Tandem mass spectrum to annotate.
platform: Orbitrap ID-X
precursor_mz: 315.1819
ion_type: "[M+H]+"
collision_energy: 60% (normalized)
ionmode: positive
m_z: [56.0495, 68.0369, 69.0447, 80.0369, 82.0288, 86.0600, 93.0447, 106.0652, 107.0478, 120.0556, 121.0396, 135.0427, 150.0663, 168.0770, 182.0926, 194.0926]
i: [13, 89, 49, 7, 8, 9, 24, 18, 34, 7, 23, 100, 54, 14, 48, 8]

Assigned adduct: [M+H]+. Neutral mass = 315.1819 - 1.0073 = 314.1746 Da.
Candidates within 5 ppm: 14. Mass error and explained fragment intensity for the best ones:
C8H24FN8O2P +0.8 ppm, 60%
C10H22N10S -1.1 ppm, 61%
C17H22N4O2 +1.1 ppm, 100%
C14H23FN4O3 -2.5 ppm, 100%
C12H23ClN8 +3.8 ppm, 59%
Coverage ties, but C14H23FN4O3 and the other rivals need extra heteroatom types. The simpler C17H22N4O2 is right (+1.1 ppm; RDBE 9).
Sub-formulas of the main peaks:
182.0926 C8H12N3O2+, loss of C9H11N
150.0663 C7H8N3O+, loss of C10H15NO
135.0427 C6H5N3O+, loss of C11H18NO
107.0478 C5H5N3+, loss of C12H18NO2
93.0447 C5H5N2+, loss of C12H18N2O2
Fragment-to-structure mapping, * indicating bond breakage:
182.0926 *CN(*)c1cc(OC)nc(COC)n1
Identified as COCc1nc(OC)cc(N2CC(C)(C)C2c2cccnc2)n1 (molecular formula C17H22N4O2).
